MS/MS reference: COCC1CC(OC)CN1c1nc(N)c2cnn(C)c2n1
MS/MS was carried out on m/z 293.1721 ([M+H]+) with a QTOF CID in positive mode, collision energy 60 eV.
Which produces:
strong (>30%): 121.051 148.062 177.089 189.089
medium (5-30%): 79.030 80.050 82.066 94.040 94.066 106.041 107.061 119.036 123.067 133.051 163.073 164.081 174.066 187.075 188.082 212.094
Ion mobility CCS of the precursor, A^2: 167.1
